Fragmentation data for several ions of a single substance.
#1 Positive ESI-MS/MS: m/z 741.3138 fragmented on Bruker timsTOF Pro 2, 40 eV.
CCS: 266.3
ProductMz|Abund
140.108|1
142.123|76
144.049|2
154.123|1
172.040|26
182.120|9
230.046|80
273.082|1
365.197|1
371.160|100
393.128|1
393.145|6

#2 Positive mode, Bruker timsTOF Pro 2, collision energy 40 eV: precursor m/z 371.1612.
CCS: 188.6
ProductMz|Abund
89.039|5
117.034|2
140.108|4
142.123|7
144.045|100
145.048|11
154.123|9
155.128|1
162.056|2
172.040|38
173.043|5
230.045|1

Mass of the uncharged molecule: 370.1533 from 741.3138 as [2M+H]+; 370.1539 from 371.1612 as [M+H]+.
Q: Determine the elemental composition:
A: C20H22N2O5
Q: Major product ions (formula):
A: from the [2M+H]+ precursor, 371.160 C20H23N2O5+, 230.046 C12H8NO4+, 172.040 C10H6NO2+, 142.123 C8H16NO+
Q: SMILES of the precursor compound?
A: O=C(OCC(=O)N1CCOC2CCCCC21)c1cc2ccccc2c(=O)[nH]1
